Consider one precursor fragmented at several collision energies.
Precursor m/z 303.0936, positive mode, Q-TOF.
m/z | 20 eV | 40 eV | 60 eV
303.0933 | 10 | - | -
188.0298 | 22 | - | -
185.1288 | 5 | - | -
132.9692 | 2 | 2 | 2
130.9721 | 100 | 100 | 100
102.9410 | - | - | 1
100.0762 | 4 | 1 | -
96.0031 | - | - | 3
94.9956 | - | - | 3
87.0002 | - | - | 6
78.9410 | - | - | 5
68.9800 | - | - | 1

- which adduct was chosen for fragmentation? [M+H]+
- Interpreted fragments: 188.0298 C8H11ClNS+, 130.9721 C5H4ClS+
- Proposed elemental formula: C13H19ClN2O2S
- SMILES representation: C1COCCN1C(=O)C(CC)NCc1sccc1Cl
